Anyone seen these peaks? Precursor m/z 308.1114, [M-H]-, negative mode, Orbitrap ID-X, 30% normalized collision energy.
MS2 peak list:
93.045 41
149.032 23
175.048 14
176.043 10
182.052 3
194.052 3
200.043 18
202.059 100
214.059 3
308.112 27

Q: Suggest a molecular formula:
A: C14H14F3N5
Q: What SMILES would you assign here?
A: Cc1nc(NC2CN(c3ccccn3)C2)cc(C(F)(F)F)n1
